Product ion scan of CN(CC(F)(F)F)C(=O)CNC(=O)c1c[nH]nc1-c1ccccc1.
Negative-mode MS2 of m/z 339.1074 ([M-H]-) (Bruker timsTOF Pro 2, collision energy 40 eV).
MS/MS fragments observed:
large (above 30% of base peak): 143.062 [C9H7N2-] 198.068 [C11H8N3O-]
medium (5-30%): 114.047 115.055 142.054 [C9H6N2-] 170.048 [C10H6N2O-]
small (below 5%): 129.046 168.057 [C10H6N3-] 182.071 [C11H8N3-] 226.063 [C12H8N3O2-]
Collision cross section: 176.2
